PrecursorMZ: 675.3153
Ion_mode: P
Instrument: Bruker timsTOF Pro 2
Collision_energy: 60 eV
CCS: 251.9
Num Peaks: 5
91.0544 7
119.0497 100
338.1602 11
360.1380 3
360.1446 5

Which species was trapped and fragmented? [2M+H]+. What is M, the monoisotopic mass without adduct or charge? 337.1539. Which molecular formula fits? C18H19N5O2. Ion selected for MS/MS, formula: C36H39N10O4+. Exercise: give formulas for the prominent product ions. 338.1602 C18H20N5O2+, 119.0497 C8H7O+, 91.0544 C7H7+. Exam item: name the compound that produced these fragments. 3-[3-(1H-imidazol-2-yl)-1,2,4-oxadiazol-5-yl]-1-(4-methylbenzoyl)piperidine. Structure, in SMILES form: Cc1ccc(C(=O)N2CCCC(c3nc(-c4ncc[nH]4)no3)C2)cc1.
